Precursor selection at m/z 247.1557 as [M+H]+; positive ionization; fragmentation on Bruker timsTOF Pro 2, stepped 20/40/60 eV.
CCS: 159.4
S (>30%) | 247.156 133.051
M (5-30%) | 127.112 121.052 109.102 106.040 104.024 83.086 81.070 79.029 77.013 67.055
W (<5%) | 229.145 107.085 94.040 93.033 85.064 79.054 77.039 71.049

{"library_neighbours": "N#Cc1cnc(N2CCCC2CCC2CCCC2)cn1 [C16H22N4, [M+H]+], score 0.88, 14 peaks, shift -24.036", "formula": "C13H18N4O", "smiles": "C(Nc1cnc(C#N)cn1)C1CCOC1C(C)C", "name": "5-({[(2R,3R)-2-(propan-2-yl)oxolan-3-yl]methyl}amino)pyrazine-2-carbonitrile"}
